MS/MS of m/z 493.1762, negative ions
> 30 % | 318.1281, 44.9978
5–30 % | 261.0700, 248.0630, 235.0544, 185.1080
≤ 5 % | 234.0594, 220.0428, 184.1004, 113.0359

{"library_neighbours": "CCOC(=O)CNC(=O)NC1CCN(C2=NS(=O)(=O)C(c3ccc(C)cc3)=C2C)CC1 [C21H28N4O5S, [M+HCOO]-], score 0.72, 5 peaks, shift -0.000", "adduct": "[M+HCOO]-", "formula": "C21H28N4O5S", "fragments": "318.1281 C16H20N3O2S-; 261.0700 C13H13N2O2S-; 235.0544 C11H11N2O2S-; 234.0594 C12H12NO2S-; 44.9978 CHO2-", "smiles": "COC(=O)C(C)NC(=O)N1CCCN(C2=NS(=O)(=O)C(c3ccc(C)cc3)=C2C)CC1", "name": "METHYL N-({4-[4-METHYL-5-(4-METHYLPHENYL)-1,1-DIOXIDO-3-ISOTHIAZOLYL]-1,4-DIAZEPAN-1-YL}CARBONYL)ALANINATE", "instrument": "Orbitrap ID-X", "collision_energy": "60% (normalized)"}
